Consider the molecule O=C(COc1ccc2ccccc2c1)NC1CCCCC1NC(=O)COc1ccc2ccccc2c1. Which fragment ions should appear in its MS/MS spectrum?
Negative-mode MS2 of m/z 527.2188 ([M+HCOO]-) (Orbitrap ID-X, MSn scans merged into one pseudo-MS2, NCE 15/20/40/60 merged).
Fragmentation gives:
Peak m/z,abundance
44.9977,4
115.0554,9
142.0654,13
143.0497,100
157.0651,3
200.0704,2
201.0548,7
239.1543,6
297.1603,7
337.1547,4
481.2133,23
